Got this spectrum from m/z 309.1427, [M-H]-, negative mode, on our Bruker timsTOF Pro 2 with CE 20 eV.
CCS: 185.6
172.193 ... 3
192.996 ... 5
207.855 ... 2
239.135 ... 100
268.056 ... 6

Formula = C13H21F3N2O3
Groups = amide, lactam, alcohol, trifluoromethyl
Smiles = OC(C(NC(=O)C1CCCCC(=O)N1)C(C)C)C(F)(F)F
